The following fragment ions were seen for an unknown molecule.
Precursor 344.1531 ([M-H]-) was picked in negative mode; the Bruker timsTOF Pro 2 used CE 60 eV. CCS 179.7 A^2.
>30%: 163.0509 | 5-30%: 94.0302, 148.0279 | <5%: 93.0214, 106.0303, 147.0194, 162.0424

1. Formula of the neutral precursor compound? C17H20FN5O2
2. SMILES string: c1ncncc1CN1CC(F)CC1CN(C)C(=O)c1cncc(O)c1
